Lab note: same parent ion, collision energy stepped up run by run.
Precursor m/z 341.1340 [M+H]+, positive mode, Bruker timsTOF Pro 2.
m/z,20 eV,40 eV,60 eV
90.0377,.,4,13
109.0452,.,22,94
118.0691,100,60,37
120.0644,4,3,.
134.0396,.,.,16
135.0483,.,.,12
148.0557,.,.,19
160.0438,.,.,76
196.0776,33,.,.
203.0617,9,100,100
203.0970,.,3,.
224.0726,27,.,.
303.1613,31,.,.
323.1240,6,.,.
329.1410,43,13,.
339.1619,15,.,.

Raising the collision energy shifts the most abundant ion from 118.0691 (C5H12NS+) to 203.0617 (C11H8FN2O+).
1. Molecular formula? C16H21FN2O3S
2. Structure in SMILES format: O=C(Cc1ccc(F)cc1)NC(CO)C(=O)N1CCCSCC1
